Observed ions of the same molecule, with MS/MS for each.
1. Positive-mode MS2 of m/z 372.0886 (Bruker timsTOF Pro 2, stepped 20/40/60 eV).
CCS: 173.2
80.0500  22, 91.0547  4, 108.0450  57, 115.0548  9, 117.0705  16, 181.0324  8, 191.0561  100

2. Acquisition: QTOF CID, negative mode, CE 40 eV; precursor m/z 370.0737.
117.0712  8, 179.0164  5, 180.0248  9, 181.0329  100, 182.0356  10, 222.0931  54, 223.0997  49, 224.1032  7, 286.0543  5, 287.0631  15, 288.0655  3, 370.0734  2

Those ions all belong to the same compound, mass 371.0813 from 372.0886 as [M+H]+, 371.0810 from 370.0737 as [M-H]-.
Q: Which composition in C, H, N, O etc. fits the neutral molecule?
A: C17H16F3NO3S
Q: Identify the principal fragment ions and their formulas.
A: from the [M+H]+ precursor, 115.0548 C9H7+; 91.0547 C7H7+; 80.0500 C5H6N+
Q: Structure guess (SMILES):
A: O=S(=O)(Nc1ccccc1OCC(F)(F)F)c1ccc2c(c1)CCC2
